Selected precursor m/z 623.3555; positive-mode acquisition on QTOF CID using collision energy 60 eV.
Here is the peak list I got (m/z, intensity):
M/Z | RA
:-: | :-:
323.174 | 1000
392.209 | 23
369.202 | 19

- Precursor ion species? [2M+Na]+
- From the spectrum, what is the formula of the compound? C18H24N2O2
- What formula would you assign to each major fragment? 323.174 C18H24N2NaO2+
